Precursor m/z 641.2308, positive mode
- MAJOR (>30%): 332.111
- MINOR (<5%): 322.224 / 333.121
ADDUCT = [2M+Na]+
FORMULA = C15H19NO6
FRAGMENTS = 332.111 C15H19NNaO6+
INSTRUMENT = Bruker timsTOF Pro 2
COLLISION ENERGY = 20 eV
CCS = 248.9
